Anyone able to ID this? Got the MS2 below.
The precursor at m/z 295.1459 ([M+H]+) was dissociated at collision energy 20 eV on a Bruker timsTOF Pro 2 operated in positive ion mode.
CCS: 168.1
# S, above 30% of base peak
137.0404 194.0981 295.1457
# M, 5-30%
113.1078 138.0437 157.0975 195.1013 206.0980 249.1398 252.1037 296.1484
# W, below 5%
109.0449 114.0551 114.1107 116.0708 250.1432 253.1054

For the [M+H]+ case the neutral comes to 295.1459 - 1.0073 = 294.1386 Da.
Mass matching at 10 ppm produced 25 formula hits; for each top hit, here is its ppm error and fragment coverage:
C15H19FN2O3 +2.2 ppm, 87%
C9H20FN6O2P +5.7 ppm, 83%
C8H16F2N8O2 +7.5 ppm, 35%
Top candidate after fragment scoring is C15H19FN2O3 at +2.2 ppm with RDBE 7.
Identify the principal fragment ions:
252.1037 C13H15FNO3+, loss of C2H5N
249.1398 C14H18FN2O+, loss of formic acid (or H2O + CO) (CH2O2)
194.0981 C11H13FNO+, loss of C4H7NO2
137.0404 C8H6FO+, loss of C7H14N2O2
113.1078 C6H13N2+, loss of C9H7FO3
Portions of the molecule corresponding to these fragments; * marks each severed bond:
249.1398 *CN1CCCN(C(=O)c2ccc(F)c(C)c2)CC1
137.0404 *C(=O)c1ccc(F)c(C)c1
113.1078 *CN1CCCN(*)CC1
Formula C15H19FN2O3 - structure Cc1cc(C(=O)N2CCCN(CC(=O)O)CC2)ccc1F.
